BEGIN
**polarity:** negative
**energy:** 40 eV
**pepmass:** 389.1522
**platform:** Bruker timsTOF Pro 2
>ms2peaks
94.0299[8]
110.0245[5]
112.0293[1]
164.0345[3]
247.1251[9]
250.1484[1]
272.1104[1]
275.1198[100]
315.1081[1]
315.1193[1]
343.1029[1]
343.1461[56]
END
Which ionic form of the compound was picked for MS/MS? [M+HCOO]-
What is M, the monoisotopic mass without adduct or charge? 344.1536
Formula, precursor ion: C20H22FN2O5-
Identify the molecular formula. C19H21FN2O3
Calc. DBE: 10
Functional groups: amide; benzene ring; furan; aryl fluoride
Give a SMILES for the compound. C1(C(NC(=O)C(C)NC(=O)c2ccoc2)c2ccc(F)cc2)CCC1
